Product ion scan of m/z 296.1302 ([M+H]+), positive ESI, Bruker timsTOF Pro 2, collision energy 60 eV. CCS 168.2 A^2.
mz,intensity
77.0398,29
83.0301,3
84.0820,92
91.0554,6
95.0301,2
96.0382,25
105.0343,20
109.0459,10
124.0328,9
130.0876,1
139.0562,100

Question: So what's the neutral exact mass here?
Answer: 295.1220
Question: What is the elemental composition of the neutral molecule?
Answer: C15H18FNO4
Question: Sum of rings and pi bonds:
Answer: 7
Question: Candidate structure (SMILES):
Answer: COc1ccc(CC(=O)N2CCCCC2C(=O)O)cc1F
